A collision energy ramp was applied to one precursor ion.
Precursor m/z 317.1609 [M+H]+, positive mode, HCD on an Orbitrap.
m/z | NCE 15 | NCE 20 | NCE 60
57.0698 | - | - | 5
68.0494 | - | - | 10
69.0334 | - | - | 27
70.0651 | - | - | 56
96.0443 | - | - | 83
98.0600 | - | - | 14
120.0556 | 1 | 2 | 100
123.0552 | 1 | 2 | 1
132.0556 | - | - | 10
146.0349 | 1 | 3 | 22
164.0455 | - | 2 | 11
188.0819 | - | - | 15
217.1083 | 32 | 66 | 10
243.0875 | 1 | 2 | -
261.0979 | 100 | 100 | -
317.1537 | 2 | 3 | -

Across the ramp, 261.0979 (C12H13N4O3+) is the base peak at the low end and 120.0556 (C6H6N3+) at the high end.
FORMULA: C16H20N4O3
SMILES: CC(C)(C)OC(=O)N1CCC(c2nc(-c3ccccn3)no2)C1
